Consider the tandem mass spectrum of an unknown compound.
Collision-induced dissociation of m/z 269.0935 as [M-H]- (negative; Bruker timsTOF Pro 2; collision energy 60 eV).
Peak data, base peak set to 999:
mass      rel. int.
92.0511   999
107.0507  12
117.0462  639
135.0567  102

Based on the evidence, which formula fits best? C15H14N2O3. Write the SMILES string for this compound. Cc1ccc(O)c(C(=O)Nc2ccc(C(N)=O)cc2)c1.
